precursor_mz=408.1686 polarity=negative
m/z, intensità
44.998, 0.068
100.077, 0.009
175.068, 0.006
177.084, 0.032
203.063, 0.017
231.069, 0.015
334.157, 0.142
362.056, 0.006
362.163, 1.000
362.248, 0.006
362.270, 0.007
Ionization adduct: [M+HCOO]-
Candidate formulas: C15H24F3N5S (-0.1 ppm), C17H22FN5O3 (-0.7 ppm), C12H23ClFN9O (+1.6 ppm), C12H22F5N5O2 (+2.8 ppm), C17H25ClF3N3 (+4.1 ppm); 28 CHNOPSFCl formulas within 5 ppm
Formula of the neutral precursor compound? C17H22FN5O3
Assigned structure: c1c(F)cccc1Cn1nnc(NC(=O)N2CC(C)OC(CO)C2)c1C
Which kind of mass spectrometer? Orbitrap ID-X
Energy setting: NCE 15
